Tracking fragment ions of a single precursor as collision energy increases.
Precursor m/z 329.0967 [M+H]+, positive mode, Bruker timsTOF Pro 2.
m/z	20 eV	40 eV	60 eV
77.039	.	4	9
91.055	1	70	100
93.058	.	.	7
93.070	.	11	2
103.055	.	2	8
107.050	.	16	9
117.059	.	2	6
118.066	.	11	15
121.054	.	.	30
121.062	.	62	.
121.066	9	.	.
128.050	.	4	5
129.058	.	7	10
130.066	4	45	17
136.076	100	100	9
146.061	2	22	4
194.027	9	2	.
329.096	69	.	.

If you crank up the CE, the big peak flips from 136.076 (C8H10NO+) to 91.055 (C7H7+).
1. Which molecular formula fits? C17H16N2O3S
2. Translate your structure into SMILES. COc1ccccc1CNS(=O)(=O)c1cnc2ccccc2c1
